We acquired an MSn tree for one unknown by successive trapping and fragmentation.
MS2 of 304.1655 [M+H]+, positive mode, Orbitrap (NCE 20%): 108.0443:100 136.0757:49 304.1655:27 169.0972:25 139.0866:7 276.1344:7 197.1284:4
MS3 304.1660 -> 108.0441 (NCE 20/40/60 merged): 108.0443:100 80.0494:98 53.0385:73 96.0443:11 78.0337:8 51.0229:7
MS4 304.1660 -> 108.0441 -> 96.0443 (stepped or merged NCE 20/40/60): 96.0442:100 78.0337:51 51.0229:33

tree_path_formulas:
C16H22N3O3+ -(C10H16N2O2)-> C6H6NO+ -(C)-> C5H6NO+
- Identify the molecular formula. C16H21N3O3
- Putative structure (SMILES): CCOc1ncccc1CN(C)C(=O)Cc1c(C)noc1C
- Assigned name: 2-(3,5-DIMETHYL-1,2-OXAZOL-4-YL)-N-[(2-ETHOXYPYRIDIN-3-YL)METHYL]-N-METHYLACETAMIDE
